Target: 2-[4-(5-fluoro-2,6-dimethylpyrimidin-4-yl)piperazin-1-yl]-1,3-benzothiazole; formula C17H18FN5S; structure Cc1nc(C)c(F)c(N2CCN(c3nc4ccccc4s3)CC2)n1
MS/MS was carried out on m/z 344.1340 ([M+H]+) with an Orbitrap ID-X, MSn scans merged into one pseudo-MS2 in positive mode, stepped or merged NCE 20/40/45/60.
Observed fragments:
strong (>30%): 344.134 [C17H19FN5S+] 203.064 [C11H11N2S+] 168.093 [C8H11FN3+]
medium (5-30%): 177.048 [C9H9N2S+] 141.082 134.006 [C7H4NS+] 125.051 [C6H6FN2+] 109.011
